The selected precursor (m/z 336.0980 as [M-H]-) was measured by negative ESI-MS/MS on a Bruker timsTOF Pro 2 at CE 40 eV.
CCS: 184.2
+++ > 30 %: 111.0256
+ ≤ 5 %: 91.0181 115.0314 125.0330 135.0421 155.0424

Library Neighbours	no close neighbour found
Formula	C13H15F4N3O3
Fragments	111.0256 C6H4FO-
Smiles	C(NC(=O)CNC(=O)NCCOc1ccc(F)cc1)C(F)(F)F
